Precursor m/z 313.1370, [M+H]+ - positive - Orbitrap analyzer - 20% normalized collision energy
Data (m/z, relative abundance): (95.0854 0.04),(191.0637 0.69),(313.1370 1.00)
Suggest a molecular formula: C18H20N2OS. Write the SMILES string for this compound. Cc1sc(NC(=O)C2CC3CCC2C3)nc1-c1ccccc1.
